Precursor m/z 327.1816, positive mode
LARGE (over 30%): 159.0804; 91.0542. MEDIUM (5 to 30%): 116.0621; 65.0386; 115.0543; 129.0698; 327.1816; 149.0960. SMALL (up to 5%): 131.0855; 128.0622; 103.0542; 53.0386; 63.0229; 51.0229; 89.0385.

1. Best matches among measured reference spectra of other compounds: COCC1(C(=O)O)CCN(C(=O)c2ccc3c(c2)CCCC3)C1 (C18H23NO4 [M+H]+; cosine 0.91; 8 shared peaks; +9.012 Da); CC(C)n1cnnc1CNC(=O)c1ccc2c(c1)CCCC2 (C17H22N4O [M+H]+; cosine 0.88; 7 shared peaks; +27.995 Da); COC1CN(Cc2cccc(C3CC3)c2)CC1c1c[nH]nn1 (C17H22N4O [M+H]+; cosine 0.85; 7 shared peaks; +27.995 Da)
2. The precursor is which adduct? [M+H]+
3. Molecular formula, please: C18H22N4O2
4. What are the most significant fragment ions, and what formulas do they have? 159.0804 C11H11O+; 116.0621 C9H8+; 115.0543 C9H7+; 91.0542 C7H7+; 65.0386 C5H5+
5. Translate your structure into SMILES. O=C(c1ccc2c(c1)CCCC2)N1CCCCC1c1nc(=O)[nH][nH]1
6. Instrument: Orbitrap ID-X, MSn scans merged into one pseudo-MS2
7. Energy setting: NCE 20/30/40/60 merged
